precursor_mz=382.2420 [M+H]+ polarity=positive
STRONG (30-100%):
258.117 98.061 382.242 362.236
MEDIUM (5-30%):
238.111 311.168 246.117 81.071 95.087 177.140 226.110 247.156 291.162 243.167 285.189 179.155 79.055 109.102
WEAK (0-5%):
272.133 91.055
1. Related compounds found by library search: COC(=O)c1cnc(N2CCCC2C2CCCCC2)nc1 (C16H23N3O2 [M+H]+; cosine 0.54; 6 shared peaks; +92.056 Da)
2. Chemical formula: C19H29F2N5O
3. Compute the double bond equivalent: 7
4. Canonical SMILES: O=C(c1nnc(N2CCC3(CCCCC3)CC2)n1CC(F)F)N1CCCC1
5. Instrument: Bruker timsTOF Pro 2
6. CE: 60 eV
7. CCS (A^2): 193.3
